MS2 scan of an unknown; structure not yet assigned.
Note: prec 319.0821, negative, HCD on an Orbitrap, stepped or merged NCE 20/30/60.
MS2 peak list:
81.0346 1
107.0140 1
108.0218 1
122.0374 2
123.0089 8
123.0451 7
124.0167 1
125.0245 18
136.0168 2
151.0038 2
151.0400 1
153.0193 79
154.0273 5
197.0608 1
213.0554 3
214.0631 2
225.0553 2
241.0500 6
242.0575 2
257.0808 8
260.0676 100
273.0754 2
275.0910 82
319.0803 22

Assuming [M-H]-, what neutral mass results? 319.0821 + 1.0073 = 320.0894 Da.
There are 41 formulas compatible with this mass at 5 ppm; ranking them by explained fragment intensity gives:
C16H16O7 -0.7 ppm, 100%
C11H17ClN4O5 +2.0 ppm, 100%
C10H17N4O6P +2.5 ppm, 100%
Candidate C16H16O7 preferred (-0.7 ppm, RDBE 9); candidates such as C11H17ClN4O5 achieve the same coverage only with more heteroatom kinds.
Given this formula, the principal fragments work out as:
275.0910 C15H15O5-, loss of carbon dioxide (CO2)
260.0676 C14H12O5-, loss of C2H3O2
257.0808 C15H13O4-, loss of CH2O3
241.0500 C14H9O4-, loss of C2H6O3
154.0273 C7H6O4-, loss of C9H9O3
153.0193 C7H5O4-, loss of C9H10O3
125.0245 C6H5O3-, loss of C10H10O4
123.0451 C7H7O2-, loss of C9H8O5
123.0089 C6H3O3-, loss of C10H12O4
Structural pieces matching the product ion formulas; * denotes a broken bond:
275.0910 *c1c(O)cc(C)cc1Oc1c(O)cc(OC)cc1CO
154.0273 *Oc1cc(O)c(O*)c(CO)c1
Chemotaxonomic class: Benzenoids > Benzene and substituted derivatives > Diphenylethers
Result: barceloneic acid A | C16H16O7 | C(=O)(O)c1c(O)cc(C)cc1Oc1c(O)cc(OC)cc1CO
